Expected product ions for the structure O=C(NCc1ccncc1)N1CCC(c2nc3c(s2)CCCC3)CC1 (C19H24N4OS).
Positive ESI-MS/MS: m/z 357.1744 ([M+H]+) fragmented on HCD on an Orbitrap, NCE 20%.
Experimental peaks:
249.1055 100
223.1264 89
135.0552 46
357.1738 30
